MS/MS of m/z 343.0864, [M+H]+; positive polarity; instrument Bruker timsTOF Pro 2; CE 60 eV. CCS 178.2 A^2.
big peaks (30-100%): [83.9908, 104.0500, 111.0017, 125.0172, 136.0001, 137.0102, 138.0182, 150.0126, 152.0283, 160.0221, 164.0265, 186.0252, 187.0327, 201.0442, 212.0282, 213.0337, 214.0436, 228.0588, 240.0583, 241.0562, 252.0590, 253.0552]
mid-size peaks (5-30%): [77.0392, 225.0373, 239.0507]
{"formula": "C16H14N4O3S", "smiles": "c1ccc(-c2nsc3c(N4CCOCC4C(=O)O)ncnc23)cc1"}
